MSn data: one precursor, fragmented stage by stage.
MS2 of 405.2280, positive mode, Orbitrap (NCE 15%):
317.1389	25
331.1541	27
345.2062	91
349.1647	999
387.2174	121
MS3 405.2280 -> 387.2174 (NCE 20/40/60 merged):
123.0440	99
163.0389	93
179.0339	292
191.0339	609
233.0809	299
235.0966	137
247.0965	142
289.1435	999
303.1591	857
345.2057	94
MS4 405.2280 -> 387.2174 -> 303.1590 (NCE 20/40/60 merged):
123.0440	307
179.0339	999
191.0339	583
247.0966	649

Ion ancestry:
C23H33O6+ -(H2O)-> C23H31O5+ -(C5H8O)-> C18H23O4+
Ion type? [M+H]+. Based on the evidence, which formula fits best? C23H32O6. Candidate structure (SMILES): CCCC(CC(=O)O)c1c(OC)c(CC=C(C)C)c(O)c2c1OC(C)C(C)C2=O.
